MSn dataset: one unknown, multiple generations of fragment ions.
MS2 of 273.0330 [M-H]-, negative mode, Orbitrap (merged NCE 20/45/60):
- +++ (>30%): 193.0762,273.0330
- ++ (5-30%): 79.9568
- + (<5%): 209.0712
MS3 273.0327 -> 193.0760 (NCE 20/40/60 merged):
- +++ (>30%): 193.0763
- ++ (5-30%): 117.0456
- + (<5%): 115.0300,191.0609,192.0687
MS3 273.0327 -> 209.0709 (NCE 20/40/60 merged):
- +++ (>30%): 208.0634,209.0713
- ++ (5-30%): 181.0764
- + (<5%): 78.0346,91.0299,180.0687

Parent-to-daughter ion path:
C13H9N2O3S- -(O3S)-> C13H9N2-
Question: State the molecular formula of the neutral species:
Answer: C13H10N2O3S
Question: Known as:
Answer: Ensulizole
Question: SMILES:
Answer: O=S(=O)(O)c1ccc2nc(-c3ccccc3)[nH]c2c1
